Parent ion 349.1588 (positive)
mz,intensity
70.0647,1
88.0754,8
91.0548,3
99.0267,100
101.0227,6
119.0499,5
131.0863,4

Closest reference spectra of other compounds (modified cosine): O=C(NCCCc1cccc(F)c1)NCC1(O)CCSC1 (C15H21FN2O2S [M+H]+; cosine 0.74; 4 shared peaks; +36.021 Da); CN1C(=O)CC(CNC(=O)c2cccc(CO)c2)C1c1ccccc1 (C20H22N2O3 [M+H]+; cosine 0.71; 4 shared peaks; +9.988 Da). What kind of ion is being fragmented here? [M+H]+. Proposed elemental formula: C18H24N2O3S. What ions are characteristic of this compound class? 91.0548 = benzyl/tropylium. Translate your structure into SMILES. O=C(NCC1(N2CCOCC2)CCSC1)C1Cc2ccccc2O1. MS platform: Bruker timsTOF Pro 2. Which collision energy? 40 eV. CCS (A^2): 179.4.
